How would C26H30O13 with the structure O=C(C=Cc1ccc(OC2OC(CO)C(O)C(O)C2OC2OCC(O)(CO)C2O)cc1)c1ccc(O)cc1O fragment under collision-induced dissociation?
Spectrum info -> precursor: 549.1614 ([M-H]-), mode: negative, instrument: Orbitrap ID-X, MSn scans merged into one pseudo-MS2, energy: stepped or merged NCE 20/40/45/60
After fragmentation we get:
41.003(7) = C2HO-
65.003(7) = C4HO-
65.040(2) = C5H5-
91.019(30) = C6H3O-
91.055(2) = C7H7-
93.035(9) = C6H5O-
117.035(2) = C8H5O-
119.050(100) = C8H7O-
135.009(55) = C7H3O3-
153.019(9) = C7H5O4-
255.066(48) = C15H11O4-
549.161(3) = C26H29O13-
